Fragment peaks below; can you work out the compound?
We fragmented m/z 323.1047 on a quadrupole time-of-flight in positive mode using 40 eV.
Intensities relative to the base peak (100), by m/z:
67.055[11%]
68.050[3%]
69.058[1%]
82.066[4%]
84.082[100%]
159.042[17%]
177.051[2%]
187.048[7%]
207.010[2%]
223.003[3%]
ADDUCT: [M+H]+
NEUTRAL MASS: 322.0963
PRECURSOR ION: C13H18F3N2O2S+
FRAGMENTS: 159.042 C8H6F3+; 84.082 C5H10N+; 67.055 C5H7+
FORMULA: C13H17F3N2O2S
RDBE: 5
GROUPS: primary amine; sulfonamide; benzene ring; trifluoromethyl
SMILES: Cc1ccc(S(=O)(=O)NC(CN)C2CC2)cc1C(F)(F)F
